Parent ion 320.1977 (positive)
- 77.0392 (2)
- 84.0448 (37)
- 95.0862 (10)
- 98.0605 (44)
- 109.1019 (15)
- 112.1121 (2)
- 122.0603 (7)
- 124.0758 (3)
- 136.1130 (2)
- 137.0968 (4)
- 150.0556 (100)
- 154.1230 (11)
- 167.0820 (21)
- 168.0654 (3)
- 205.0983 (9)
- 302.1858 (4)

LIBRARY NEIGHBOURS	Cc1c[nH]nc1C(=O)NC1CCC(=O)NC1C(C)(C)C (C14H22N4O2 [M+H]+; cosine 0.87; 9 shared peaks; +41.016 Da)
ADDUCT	[M+H]+
NEUTRAL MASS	319.1896
CANDIDATE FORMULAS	C10H25N9OS (+0.5 ppm), C17H25N3O3 (+2.6 ppm), C14H29N3O3S (-8.0 ppm); 17 CHNOPSFCl formulas within 10 ppm
FORMULA	C17H25N3O3
FRAGMENTS	167.0820 C8H11N2O2+; 150.0556 C8H8NO2+; 109.1019 C8H13+; 98.0605 C5H8NO+; 84.0448 C4H6NO+
SMILES	CC(C)(C)C1NC(=O)CCC1NC(=O)c1noc2c1CCCC2
NAME	N-[(2S,3R)-2-tert-butyl-6-oxopiperidin-3-yl]-4,5,6,7-tetrahydro-1,2-benzoxazole-3-carboxamide
INSTRUMENT	Bruker timsTOF Pro 2
COLLISION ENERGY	40 eV
CCS	183.8
